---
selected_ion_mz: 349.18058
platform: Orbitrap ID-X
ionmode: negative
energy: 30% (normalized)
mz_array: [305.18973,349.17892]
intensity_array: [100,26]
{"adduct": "[M-H]-", "neutral_mass": "350.1882", "candidate_formulas": "C23H26O3 (-1.0 ppm), C8H25ClF2N10O (+2.6 ppm), C18H29F3OS (-3.6 ppm), C20H27FO4 (-4.2 ppm); 21 CHNOPSFCl formulas within 5 ppm", "formula": "C23H26O3", "class": "Benzenoids > Benzene and substituted derivatives > Benzophenones", "smiles": "Cc1cc2c(cc1C(=O)c1ccc(C(=O)O)cc1)C(C)(C)CCC2(C)C"}
